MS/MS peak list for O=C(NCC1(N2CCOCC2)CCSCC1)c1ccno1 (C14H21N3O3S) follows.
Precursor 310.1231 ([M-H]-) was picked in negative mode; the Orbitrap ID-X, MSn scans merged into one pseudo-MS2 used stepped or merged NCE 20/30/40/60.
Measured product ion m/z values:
40.0191(89) <C2H2N->
41.0028(898) <C2HO->
57.9756(69)
86.0069(254)
179.1190(55) <C10H15N2O->
239.1218(887)
283.1117(107) <C13H19N2O3S->
310.1223(1000) <C14H20N3O3S->
